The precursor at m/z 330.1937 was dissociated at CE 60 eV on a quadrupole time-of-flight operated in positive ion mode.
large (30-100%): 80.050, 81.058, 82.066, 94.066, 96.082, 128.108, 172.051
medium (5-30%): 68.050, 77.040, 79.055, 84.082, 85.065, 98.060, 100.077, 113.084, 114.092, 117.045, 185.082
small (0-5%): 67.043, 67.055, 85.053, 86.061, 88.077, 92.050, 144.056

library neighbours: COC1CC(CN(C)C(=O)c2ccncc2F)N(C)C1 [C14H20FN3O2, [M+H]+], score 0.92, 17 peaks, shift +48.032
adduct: [M+H]+
neutral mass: 329.1852
formula: C17H23N5O2
fragments: 172.051 C9H6N3O+, 96.082 C6H10N+, 82.066 C5H8N+
groups: amide; methoxy; tertiary amine; benzene ring; pyrrolidine
smiles: c1ccc(-n2cnc(C(=O)N(C)CC3CC(OC)CN3C)n2)cc1
